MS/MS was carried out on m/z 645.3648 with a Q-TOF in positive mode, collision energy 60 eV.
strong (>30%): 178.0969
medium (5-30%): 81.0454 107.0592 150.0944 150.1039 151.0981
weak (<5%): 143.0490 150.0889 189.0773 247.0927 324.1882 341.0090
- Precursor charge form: [2M+H]+
- From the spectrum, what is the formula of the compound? C19H22N4O
- Fragment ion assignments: 178.0969 C9H12N3O+; 151.0981 C7H11N4+; 150.1039 C8H12N3+; 107.0592 C6H7N2+; 81.0454 C4H5N2+
- SMILES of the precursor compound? O=C(NC1C2Cc3ccccc3C21)N1CCCC(c2cn[nH]c2)C1
